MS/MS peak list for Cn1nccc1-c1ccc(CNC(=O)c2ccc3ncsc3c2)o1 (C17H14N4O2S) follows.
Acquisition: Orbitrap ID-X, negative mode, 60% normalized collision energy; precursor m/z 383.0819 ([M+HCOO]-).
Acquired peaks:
mz,intensity
41.003,4
41.998,100
44.998,86
54.034,3
57.975,2
61.988,10
65.003,2
81.045,4
92.014,4
105.045,6
123.056,4
134.006,79
147.056,17
159.055,2
174.066,21
177.012,52
177.066,4
201.012,9
227.028,3
337.076,11
